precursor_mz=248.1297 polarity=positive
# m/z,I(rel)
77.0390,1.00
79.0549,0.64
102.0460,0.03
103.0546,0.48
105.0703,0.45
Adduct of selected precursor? [M+H]+
What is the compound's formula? C14H17NO3
Which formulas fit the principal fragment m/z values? 105.0703 C8H9+, 103.0546 C8H7+, 77.0390 C6H5+
What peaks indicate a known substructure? 77.0390 = phenyl
Structure, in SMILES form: C=CCN(CC(=O)O)C(=O)c1cc(C)cc(C)c1
Which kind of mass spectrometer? Bruker timsTOF Pro 2
Energy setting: 60 eV
CCS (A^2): 224.6
